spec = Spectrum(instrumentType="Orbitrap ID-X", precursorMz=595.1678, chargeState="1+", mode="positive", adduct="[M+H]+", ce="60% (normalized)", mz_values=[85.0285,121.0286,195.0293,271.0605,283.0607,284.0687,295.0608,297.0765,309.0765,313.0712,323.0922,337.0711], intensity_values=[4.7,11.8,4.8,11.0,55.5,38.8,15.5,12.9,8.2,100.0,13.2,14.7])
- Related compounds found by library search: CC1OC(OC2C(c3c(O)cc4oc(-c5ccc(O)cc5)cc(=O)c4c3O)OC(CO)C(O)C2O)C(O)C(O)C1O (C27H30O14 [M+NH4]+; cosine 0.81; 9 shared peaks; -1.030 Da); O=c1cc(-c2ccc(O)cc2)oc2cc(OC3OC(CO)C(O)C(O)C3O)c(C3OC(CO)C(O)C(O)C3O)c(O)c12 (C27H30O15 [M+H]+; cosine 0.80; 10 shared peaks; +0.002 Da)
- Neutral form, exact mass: 594.1585
- Which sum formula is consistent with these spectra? C27H30O15
- Annotated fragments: 313.0712 C17H13O6+; 284.0687 C16H12O5+; 283.0607 C16H11O5+
- Rings/DBs: 13
- Structural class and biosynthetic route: Shikimates and Phenylpropanoids / Flavonoids / Flavones
- Can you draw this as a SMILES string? O=c1cc(-c2ccc(O)cc2)oc2c(C3OC(CO)C(O)C(O)C3OC3OC(CO)C(O)C(O)C3O)c(O)cc(O)c12
